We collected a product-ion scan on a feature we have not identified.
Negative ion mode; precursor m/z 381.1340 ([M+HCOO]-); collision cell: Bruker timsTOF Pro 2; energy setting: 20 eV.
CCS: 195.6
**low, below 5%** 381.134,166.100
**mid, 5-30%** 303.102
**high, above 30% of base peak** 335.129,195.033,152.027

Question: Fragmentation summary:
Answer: 335.129 C16H20ClN4O2-; 303.102 C15H16ClN4O-; 195.033 C9H8ClN2O-; 152.027 C8H7ClN-
Question: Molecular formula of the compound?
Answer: C16H21ClN4O2
Question: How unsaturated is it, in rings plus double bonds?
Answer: 8
Question: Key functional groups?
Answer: methoxy; urea; benzene ring; pyrazole; aryl chloride
Question: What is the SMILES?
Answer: COCC(NC(=O)NCCc1ccnn1C)c1ccc(Cl)cc1
